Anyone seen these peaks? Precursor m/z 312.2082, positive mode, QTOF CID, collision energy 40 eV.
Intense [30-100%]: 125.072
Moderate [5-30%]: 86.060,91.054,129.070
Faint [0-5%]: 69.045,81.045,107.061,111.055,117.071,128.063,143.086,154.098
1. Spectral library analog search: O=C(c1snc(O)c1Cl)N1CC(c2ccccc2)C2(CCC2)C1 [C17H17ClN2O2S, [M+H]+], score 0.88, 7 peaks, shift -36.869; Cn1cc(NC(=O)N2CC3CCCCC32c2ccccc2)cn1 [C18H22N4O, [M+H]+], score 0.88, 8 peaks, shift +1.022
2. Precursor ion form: [M+H]+
3. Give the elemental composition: C19H25N3O
4. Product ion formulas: 154.098 C7H12N3O+; 129.070 C10H9+; 125.072 C6H9N2O+; 91.054 C7H7+; 86.060 C4H8NO+; 81.045 C4H5N2+
5. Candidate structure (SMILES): OC(CN1CC2CCCCC21c1ccccc1)Cn1cccn1
